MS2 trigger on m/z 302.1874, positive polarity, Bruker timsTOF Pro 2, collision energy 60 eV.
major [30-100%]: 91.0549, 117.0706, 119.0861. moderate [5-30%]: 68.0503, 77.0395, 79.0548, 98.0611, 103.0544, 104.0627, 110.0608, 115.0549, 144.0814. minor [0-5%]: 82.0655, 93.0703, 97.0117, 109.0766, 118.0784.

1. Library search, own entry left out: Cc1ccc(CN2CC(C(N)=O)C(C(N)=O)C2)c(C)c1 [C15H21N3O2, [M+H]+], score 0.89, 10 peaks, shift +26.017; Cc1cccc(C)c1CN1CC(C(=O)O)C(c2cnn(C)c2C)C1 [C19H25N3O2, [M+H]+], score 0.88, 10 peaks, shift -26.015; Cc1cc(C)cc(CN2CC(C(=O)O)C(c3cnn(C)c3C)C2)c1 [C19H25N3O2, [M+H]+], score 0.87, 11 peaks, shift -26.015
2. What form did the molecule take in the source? [M+H]+
3. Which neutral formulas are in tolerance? C14H24FN3O3 (-0.2 ppm), C17H23N3O2 (+3.6 ppm), C12H21F2N7 (-8.4 ppm), C10H20FN9O (+8.8 ppm); 17 CHNOPSFCl formulas within 10 ppm
4. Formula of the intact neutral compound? C17H23N3O2
5. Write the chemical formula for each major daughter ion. 119.0861 C9H11+; 117.0706 C9H9+; 104.0627 C8H8+; 103.0544 C8H7+; 91.0549 C7H7+
6. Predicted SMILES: Cc1cccc(CCNC(=O)N(C)Cc2c(C)noc2C)c1
